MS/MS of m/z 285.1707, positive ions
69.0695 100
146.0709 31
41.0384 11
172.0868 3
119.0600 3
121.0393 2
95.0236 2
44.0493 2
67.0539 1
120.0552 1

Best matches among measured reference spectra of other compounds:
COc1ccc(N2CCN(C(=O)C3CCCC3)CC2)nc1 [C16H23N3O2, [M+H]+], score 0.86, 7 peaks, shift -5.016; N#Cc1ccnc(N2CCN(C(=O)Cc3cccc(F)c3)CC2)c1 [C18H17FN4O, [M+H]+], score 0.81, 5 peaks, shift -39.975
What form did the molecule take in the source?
[M+H]+
Theoretical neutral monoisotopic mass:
284.1637
Neutral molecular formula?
C16H20N4O
Rings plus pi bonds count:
9
functional_groups:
amide, nitrile, pyridine, piperazine
What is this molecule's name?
6-(4-cyclopentanecarbonylpiperazin-1-yl)pyridine-2-carbonitrile
Candidate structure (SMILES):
c1ccc(C#N)nc1N1CCN(C(=O)C2CCCC2)CC1
Instrument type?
Orbitrap ID-X
Which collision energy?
NCE 60%
